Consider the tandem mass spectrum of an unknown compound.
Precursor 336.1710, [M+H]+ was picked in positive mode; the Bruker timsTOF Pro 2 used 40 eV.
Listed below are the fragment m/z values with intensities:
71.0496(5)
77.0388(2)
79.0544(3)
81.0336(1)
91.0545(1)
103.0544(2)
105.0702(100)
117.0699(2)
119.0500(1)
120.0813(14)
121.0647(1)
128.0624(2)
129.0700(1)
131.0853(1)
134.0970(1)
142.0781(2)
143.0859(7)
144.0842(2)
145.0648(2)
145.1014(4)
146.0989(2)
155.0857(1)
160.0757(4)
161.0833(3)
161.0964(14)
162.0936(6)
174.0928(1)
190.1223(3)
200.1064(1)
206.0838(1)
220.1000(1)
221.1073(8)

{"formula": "C20H21N3O2", "smiles": "O=C(NCc1cccc(Cn2cnc3ccccc32)c1)C1CCCO1"}
